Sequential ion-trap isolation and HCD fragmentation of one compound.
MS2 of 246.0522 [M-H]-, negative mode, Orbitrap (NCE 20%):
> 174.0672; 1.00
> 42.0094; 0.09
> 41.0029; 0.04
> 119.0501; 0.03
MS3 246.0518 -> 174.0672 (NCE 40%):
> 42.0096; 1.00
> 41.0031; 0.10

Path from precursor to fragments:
C11H8N3O4- -(C2O3)-> C9H8N3O-
{"formula": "C11H9N3O4", "name": "HIV-1 Integrase Inhibitor", "smiles": "[N-]=[N+]=NCc1cccc(C(O)=CC(=O)C(=O)O)c1"}
